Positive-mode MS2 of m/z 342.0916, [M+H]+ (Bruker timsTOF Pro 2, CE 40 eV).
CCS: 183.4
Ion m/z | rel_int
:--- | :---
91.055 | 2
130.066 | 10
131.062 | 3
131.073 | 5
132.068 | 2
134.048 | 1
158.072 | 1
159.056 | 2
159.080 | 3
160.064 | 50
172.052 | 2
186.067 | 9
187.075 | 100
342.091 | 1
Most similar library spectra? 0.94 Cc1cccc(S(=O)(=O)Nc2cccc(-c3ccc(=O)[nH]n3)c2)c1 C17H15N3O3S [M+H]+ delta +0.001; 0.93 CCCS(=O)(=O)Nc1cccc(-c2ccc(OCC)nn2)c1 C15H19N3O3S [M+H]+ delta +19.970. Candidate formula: C17H15N3O3S. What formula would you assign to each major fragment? 186.067 C10H8N3O+. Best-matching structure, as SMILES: Cc1ccc(S(=O)(=O)Nc2cccc(-c3ccc(=O)[nH]n3)c2)cc1.
